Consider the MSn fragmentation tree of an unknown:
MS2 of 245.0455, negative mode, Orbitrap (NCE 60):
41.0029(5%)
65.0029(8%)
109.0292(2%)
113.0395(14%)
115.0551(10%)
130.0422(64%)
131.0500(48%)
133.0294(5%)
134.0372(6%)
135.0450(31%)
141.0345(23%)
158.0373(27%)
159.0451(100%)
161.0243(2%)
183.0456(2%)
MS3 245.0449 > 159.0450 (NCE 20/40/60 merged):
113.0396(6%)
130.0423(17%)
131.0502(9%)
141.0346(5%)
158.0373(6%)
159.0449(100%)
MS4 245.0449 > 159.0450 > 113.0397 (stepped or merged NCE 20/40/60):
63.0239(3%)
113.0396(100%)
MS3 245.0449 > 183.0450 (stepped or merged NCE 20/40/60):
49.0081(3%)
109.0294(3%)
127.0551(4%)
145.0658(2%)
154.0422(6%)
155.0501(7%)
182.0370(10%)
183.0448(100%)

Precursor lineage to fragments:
C13H9O5- -(CH2O3)-> C12H7O2-
- Fragmented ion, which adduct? [M-H]-
- Proposed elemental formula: C13H10O5
- Which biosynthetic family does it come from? Shikimates and Phenylpropanoids / Styrylpyrones
- Resolved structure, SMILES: O=c1cc(O)cc(C=Cc2ccc(O)c(O)c2)o1
- Assigned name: hispidin
